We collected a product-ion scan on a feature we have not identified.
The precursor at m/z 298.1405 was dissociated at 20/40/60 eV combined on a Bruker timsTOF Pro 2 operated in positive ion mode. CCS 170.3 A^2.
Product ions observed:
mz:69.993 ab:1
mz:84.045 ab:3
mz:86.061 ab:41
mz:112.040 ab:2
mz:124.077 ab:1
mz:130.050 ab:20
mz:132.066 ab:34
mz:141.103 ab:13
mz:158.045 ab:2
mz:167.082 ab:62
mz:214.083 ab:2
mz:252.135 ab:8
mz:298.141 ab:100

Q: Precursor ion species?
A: [M+H]+
Q: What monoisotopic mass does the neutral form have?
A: 297.1325
Q: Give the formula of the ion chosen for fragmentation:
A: C13H20N3O5+
Q: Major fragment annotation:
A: 167.082 C8H11N2O2+, 141.103 C7H13N2O+, 132.066 C5H10NO3+, 130.050 C5H8NO3+, 86.061 C4H8NO+
Q: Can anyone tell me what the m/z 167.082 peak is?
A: C8H11N2O2+
Q: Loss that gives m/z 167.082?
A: C5H9NO3
Q: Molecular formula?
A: C13H19N3O5
Q: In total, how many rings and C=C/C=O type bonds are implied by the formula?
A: 6
Q: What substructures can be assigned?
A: carboxylic acid, urea, morpholine
Q: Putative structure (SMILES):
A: CC(C)(C)c1cc(NC(=O)N2CCOC(C(=O)O)C2)no1
